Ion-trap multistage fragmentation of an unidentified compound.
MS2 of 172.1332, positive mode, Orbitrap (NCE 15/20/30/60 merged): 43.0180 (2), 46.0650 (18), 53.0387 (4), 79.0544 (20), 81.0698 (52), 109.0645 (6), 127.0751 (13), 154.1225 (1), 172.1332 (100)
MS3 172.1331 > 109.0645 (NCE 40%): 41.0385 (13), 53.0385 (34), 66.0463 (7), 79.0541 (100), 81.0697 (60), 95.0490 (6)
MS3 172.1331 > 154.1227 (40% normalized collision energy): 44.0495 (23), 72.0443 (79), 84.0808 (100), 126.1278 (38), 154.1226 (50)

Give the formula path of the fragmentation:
C9H18NO2+ -(C2H9NO)-> C7H9O+
C9H18NO2+ -(H2O)-> C9H16NO+
Ionization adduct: [M+H]+. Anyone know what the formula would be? C9H17NO2. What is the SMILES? CN(C)C1CCCC(C(=O)O)C1.
